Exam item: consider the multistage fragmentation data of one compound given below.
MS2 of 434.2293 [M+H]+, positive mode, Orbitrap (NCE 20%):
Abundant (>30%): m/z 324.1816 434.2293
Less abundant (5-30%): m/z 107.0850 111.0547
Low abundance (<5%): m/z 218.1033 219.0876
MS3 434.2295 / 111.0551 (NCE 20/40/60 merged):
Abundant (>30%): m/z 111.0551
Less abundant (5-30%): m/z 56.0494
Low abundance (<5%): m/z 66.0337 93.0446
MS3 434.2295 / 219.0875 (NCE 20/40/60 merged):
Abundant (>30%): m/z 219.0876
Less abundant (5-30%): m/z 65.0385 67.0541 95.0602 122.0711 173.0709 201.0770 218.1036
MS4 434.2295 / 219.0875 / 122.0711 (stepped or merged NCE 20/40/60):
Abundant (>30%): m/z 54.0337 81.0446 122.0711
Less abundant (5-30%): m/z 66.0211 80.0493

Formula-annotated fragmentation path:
C23H28N7O2+, minus C18H21N5O gives C5H7N2O+
Formula	C23H27N7O2
Smiles	Cc1cnc(OCC23CCCC2CN(C(=O)c2ccc(-n4nc(C)cc4C)nn2)C3)nc1
